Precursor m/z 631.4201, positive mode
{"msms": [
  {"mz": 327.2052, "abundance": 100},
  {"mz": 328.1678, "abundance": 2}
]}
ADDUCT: [2M+Na]+
FORMULA: C18H28N2O2
INSTRUMENT: Bruker timsTOF Pro 2
COLLISION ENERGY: 40 eV
CCS: 242.7
